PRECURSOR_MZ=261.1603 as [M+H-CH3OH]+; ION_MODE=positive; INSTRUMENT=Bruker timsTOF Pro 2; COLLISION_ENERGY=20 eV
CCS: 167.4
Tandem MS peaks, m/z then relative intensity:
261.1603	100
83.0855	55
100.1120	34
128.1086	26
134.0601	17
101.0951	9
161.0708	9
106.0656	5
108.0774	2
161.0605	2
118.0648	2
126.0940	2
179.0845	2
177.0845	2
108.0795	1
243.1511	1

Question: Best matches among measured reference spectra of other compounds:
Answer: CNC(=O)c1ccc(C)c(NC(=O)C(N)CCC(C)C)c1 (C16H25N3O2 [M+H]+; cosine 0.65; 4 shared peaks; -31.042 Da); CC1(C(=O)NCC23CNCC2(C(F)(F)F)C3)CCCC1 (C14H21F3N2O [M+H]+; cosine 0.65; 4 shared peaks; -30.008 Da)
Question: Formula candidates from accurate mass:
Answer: C16H24N2O3 (+1.9 ppm), C15H29ClO3 (-4.4 ppm), C10H25N6O2P (+5.4 ppm), C16H24F4 (-7.4 ppm), C13H28N2O3S (-9.7 ppm); 13 CHNOPSFCl formulas within 10 ppm
Question: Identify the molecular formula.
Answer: C16H24N2O3
Question: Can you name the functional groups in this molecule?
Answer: amide, methoxy, benzene ring
Question: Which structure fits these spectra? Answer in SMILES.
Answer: CCCCC(COC)NC(=O)C(=O)Nc1ccccc1C
Question: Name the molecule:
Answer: N-(1-methoxyhexan-2-yl)-N'-(2-methylphenyl)ethanediamide
